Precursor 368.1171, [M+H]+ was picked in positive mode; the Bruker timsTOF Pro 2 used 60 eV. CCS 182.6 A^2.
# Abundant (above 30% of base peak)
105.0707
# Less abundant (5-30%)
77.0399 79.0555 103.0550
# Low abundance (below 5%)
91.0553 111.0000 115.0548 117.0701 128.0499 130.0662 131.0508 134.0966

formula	C20H18ClN3O2
groups	lactam, benzene ring, aryl chloride
smiles	O=C1CC(c2nc(-c3ccccc3Cl)no2)CN1CCc1ccccc1
